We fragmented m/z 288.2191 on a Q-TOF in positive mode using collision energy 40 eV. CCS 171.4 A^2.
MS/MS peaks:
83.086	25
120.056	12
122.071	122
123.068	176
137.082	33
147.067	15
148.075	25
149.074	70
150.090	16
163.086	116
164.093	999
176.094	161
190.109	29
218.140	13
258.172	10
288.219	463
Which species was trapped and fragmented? [M+H]+. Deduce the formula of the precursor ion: C16H26N5+. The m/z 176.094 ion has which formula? C8H10N5+. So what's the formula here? C16H25N5. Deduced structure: CCc1cc(N2CCCCC2C(C)CC)n2ncnc2n1.
